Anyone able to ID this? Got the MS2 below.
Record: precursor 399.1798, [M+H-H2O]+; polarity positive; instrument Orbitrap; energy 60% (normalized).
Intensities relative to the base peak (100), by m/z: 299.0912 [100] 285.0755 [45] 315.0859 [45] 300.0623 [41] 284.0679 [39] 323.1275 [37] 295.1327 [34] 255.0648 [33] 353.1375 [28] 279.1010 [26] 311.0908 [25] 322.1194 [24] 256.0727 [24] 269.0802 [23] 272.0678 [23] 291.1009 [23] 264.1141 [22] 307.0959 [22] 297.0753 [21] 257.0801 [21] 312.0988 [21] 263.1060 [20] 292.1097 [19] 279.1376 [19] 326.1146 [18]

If [M+H-H2O]+ is correct, the neutral compound is 399.1798 + 17.0033 = 416.1831 Da.
With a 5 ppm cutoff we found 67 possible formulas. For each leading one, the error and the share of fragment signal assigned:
C21H30F2O4S -0.5 ppm, 85%
C15H32N2O9S +0.6 ppm, 89%
C23H28O7 -1.0 ppm, 94%
Looks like C23H28O7 is the answer: fragments fit, -1.0 ppm, RDBE 10.
Top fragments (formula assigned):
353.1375 C21H21O5+, loss of C2H6O
323.1275 C20H19O4+, loss of C3H8O2
315.0859 C17H15O6+, loss of C6H12
300.0623 C16H12O6+, loss of C7H15
299.0912 C17H15O5+, loss of C6H12O
295.1327 C19H19O3+, loss of C4H8O3
285.0755 C16H13O5+, loss of C7H14O
284.0679 C16H12O5+, loss of C7H15O
255.0648 C15H11O4+, loss of C8H16O2
Which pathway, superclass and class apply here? Shikimates and Phenylpropanoids > Lignans
Confirmed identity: Besigomsin, C23H28O7, COc1cc2c(c(OC)c1OC)-c1c(cc3c(c1OC)OCO3)CC(C)C(C)(O)C2
